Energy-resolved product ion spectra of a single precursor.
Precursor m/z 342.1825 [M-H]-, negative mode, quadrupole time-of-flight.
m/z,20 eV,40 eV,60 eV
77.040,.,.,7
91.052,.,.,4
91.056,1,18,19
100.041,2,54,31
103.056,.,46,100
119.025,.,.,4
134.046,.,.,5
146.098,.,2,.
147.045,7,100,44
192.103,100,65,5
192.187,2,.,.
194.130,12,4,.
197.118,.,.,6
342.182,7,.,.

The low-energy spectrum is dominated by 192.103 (C11H14NO2-), the high-energy spectrum by 103.056 (C8H7-).
Q: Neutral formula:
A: C19H25N3O3
Q: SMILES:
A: CCN(C(=O)Cc1c(C)nn(C)c1C)C(Cc1ccccc1)C(=O)O
